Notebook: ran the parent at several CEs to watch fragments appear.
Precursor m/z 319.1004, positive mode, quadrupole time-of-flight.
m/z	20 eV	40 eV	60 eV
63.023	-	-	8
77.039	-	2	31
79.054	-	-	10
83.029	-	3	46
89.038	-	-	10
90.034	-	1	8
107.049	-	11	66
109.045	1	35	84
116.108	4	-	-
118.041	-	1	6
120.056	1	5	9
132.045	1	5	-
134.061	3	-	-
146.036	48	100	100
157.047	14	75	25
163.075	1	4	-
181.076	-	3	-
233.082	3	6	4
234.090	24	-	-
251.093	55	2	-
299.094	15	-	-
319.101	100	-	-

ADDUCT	[M+H]+
FRAGMENTS	299.094 C15H12FN4O2+, 251.093 C14H11N4O+, 157.047 C8H7F2O+, 109.045 C7H6F+, 107.049 C7H7O+, 89.038 C7H5+, 79.054 C6H7+, 77.039 C6H5+
FORMULA	C15H12F2N4O2
SMILES	O=C(NCc1cccc(OC(F)F)c1)c1cnn2ncccc12
